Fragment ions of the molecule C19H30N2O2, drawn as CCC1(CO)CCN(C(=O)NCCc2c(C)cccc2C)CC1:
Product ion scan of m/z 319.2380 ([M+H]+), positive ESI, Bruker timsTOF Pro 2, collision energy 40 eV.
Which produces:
67.0544 25 [C5H7+]
70.0654 61 [C4H8N+]
84.0808 289 [C5H10N+]
97.1018 90 [C7H13+]
98.0975 39 [C6H12N+]
105.0703 60 [C8H9+]
109.1016 52 [C8H13+]
110.0964 24 [C7H12N+]
114.0557 37
126.1284 507 [C8H16N+]
131.0860 55 [C10H11+]
133.1016 298 [C10H13+]
144.1389 1000 [C8H18NO+]
170.1190 37 [C9H16NO2+]
213.1599 22 [C11H21N2O2+]
